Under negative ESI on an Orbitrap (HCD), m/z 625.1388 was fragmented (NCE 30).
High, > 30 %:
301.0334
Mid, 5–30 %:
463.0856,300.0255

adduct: [M-H]-
formula: C27H30O17
name: Quercetin 3,4'-diglucoside
smiles: C1(Oc2c(-c3ccc(OC4OC(CO)C(O)C(O)C4O)c(O)c3)oc3cc(O)cc(O)c3c2=O)OC(CO)C(O)C(O)C1O
